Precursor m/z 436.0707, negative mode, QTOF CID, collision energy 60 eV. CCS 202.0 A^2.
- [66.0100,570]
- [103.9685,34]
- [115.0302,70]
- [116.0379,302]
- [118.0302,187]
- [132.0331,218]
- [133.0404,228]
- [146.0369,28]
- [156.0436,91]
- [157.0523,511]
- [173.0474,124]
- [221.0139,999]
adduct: [M-H]-
candidate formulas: C21H16N3O6P (+0.7 ppm), C28H14ClF2N (-0.7 ppm), C13H9F6N9O2 (-0.8 ppm), C18H14F3N5O3S (+2.4 ppm), C26H16NO4P (-8.5 ppm); 287 CHNOPSFCl formulas within 10 ppm
formula: C18H14F3N5O3S
precursor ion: C18H13F3N5O3S-
fragments: 221.0139 C8H5N4O2S-, 157.0523 C8H5N4-, 66.0100 C2N3-
smiles: O=C(NCCc1ccc(C(F)(F)F)cc1)c1nc2n(n1)-c1ccccc1S(=O)(=O)N2
